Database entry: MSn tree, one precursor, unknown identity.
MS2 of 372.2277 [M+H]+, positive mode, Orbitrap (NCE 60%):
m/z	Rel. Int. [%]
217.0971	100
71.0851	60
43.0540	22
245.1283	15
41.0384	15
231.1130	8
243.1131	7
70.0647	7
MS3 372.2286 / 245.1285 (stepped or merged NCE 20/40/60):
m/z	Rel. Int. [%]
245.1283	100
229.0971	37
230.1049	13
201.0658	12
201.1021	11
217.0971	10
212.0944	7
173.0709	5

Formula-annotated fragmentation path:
C21H30N3O3+, minus C7H13NO gives C14H17N2O2+
Best-fit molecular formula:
C21H29N3O3
What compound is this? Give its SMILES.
CCC(CC)C(=O)N1CCCn2nc(-c3ccc(OC)c(OC)c3)cc2C1
Assigned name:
1-[2-(3,4-DIMETHOXYPHENYL)-4H,5H,6H,7H,8H-PYRAZOLO[1,5-A][1,4]DIAZEPIN-5-YL]-2-ETHYLBUTAN-1-ONE
